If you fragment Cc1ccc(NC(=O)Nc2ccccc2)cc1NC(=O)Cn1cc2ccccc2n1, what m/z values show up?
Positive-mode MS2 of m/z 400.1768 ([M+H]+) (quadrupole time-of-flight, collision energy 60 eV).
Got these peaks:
     peak ProductMz     Abund
        1    77.039      41.6
        2    91.055       2.8
        3    93.058       3.1
        4    94.066      25.2
        5   102.047       2.4
        6   103.055      41.2
        7   104.051      27.1
        8   106.066       3.7
        9   107.073       3.1
       10   108.080       5.7
       11   118.066       3.7
       12   119.061       9.1
       13   120.068       3.3
       14   121.076       2.5
       15   131.061     100.0
       16   135.092      19.5
       17   145.076       2.1
       18   148.064       4.9
       19   161.072      12.1
